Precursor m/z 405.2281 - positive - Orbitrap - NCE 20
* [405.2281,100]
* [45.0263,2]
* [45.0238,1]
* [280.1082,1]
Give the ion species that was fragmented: [M+H]+
What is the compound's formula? C24H28N4O2
Which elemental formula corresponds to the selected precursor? C24H29N4O2+
Output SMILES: O=C(NCCC1=CCCCC1)C1CCCN(c2ncnc3c2oc2ccccc23)C1
